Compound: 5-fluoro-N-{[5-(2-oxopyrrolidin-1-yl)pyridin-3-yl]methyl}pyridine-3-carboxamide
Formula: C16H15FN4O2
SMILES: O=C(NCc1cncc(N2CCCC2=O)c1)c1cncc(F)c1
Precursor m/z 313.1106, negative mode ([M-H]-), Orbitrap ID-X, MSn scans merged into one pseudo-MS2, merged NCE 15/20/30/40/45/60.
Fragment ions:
41.9983, 12; 49.0081, 3; 50.0034, 12;
76.0191, 32; 78.0348, 2; 84.0453, 2;
96.0251, 67; 116.0506, 3; 133.0771, 18;
143.0614, 83; 161.0716, 9; 188.0823, 5;
216.0776, 53; 313.1096, 100
